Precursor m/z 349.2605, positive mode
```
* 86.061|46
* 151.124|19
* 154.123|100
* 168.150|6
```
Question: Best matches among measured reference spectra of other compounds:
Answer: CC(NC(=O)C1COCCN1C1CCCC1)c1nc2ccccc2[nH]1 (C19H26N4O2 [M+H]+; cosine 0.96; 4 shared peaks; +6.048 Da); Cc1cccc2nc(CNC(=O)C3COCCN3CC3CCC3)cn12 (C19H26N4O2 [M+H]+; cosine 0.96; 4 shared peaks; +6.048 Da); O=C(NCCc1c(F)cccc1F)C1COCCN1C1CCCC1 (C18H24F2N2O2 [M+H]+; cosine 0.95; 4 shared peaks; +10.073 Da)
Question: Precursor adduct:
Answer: [M+H]+
Question: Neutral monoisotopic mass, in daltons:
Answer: 348.2525
Question: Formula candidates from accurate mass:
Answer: C19H32N4O2 (+2.0 ppm), C19H40OS2 (+3.3 ppm), C24H32N2 (-9.5 ppm); 15 CHNOPSFCl formulas within 10 ppm
Question: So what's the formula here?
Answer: C19H32N4O2
Question: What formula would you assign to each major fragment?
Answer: 154.123 C9H16NO+, 151.124 C9H15N2+, 86.061 C4H8NO+
Question: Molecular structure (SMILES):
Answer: Cc1nn(C)c(C)c1CC(C)NC(=O)C1COCCN1C1CCCC1
Question: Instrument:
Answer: Bruker timsTOF Pro 2
Question: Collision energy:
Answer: 40 eV
Question: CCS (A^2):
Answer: 183.6
